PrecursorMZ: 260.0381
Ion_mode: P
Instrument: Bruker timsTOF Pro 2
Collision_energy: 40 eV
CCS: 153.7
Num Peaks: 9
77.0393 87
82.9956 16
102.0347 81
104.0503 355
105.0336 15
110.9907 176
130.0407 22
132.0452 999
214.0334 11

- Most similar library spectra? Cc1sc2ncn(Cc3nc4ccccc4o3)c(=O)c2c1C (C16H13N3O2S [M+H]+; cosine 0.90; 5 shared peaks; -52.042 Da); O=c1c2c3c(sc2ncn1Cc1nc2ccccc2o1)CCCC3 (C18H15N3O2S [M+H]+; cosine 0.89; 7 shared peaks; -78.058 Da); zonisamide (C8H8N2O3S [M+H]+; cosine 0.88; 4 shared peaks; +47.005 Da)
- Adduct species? [M+H]+
- What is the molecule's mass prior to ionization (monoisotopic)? 259.0303
- What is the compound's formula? C13H9NO3S
- Annotate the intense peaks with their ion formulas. 132.0452 C8H6NO+, 110.9907 C5H3OS+, 104.0503 C7H6N+, 102.0347 C7H4N+, 77.0393 C6H5+
- What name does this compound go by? (1,3-benzoxazol-2-yl)methyl thiophene-3-carboxylate
- Deduced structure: c1(COC(=O)c2ccsc2)nc2ccccc2o1
